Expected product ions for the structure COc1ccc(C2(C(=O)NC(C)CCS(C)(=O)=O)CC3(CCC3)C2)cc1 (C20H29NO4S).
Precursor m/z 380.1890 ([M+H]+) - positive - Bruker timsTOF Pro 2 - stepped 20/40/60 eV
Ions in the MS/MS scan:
Intense, > 30 %: 201.128	159.081
Moderate, 5–30 %: 380.190	173.097	158.073	144.058	133.066	121.066
CCS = 190.3
